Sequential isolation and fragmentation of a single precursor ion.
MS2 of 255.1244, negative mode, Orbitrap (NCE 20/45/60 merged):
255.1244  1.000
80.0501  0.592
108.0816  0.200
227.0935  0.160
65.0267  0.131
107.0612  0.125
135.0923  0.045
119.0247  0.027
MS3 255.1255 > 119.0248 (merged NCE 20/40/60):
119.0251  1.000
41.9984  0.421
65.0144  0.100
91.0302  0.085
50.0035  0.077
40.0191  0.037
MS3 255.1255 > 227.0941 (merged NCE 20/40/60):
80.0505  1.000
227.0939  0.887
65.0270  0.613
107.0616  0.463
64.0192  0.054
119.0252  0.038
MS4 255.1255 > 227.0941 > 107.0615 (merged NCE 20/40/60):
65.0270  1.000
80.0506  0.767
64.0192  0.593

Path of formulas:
C14H15N4O- -(C8H12N2)-> C6H3N2O-
C14H15N4O- -(C2H4)-> C12H11N4O- -(C6H4N2O)-> C6H7N2-
ADDUCT	[M-H]-
FORMULA	C14H16N4O
SMILES	Cn1ncc(C2CCC2)c1C(=O)Nc1ccncc1
